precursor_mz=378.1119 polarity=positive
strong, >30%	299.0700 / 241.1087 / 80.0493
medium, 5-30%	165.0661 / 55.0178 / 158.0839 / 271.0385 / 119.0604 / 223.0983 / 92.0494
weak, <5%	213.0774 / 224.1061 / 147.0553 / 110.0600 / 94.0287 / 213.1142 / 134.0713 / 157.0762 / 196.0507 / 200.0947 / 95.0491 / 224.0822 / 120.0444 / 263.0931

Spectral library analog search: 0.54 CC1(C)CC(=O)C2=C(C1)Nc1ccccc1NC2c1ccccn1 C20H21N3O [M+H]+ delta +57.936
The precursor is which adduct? [M+H]+
Neutral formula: C20H16ClN5O
Which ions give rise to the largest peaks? 299.0700 C15H12ClN4O+, 271.0385 C13H8ClN4O+, 241.1087 C13H13N4O+, 223.0983 C13H11N4+, 119.0604 C7H7N2+, 92.0494 C6H6N+, 80.0493 C5H6N+, 55.0178 C3H3O+
What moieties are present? ketone, guanidine, benzene ring, pyridine, aryl chloride
Structure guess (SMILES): O=C1CCCC2=C1C(c1ccccc1Cl)N1NC(c3ccncc3)=NC1=N2
Which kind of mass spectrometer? Orbitrap ID-X
Which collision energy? 60% (normalized)
